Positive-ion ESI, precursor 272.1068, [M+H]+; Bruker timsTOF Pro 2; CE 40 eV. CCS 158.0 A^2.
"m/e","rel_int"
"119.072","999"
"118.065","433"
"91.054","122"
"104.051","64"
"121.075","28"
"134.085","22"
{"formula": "C11H17N3O3S", "precursor_ion": "C11H18N3O3S+", "groups": "aniline nitrogen; sulfonamide; urea; benzene ring", "smiles": "CNC(=O)NC(C)c1ccccc1NS(C)(=O)=O"}
